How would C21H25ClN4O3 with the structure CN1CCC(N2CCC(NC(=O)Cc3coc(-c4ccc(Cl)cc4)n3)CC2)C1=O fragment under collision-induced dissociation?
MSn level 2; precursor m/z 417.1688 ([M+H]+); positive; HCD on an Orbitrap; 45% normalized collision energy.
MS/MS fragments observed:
tall (>30%): 127.086 [C6H11N2O+] / 110.096 [C7H12N+] / 181.134 [C10H17N2O+]
medium (5-30%): 99.091 [C5H11N2+] / 220.016 [C11H7ClNO2+] / 58.065 [C3H8N+] / 207.056 / 70.065 [C4H8N+] / 346.133 [C18H21ClN3O2+] / 219.032 [C11H8ClN2O+] / 289.075 / 44.049 [C2H6N+]
